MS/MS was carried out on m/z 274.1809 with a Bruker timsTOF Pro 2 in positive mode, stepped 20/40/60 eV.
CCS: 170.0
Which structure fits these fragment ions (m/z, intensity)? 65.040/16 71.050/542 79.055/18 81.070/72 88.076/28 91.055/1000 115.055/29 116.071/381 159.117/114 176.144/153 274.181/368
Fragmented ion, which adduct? [M+H]+. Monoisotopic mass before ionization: 273.1729. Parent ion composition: C17H24NO2+. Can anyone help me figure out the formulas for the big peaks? 116.071 C5H10NO2+; 91.055 C7H7+; 71.050 C4H7O+. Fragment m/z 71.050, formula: C4H7O+. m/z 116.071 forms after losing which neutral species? C12H14. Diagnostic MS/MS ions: 91.055 = benzyl/tropylium. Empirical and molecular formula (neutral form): C17H23NO2. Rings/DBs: 7. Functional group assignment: amide; benzene ring. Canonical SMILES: O=C(NC1CCC(Cc2ccccc2)C1)C1CCCO1. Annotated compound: (2S)-N-(3-benzylcyclopentyl)oxolane-2-carboxamide.
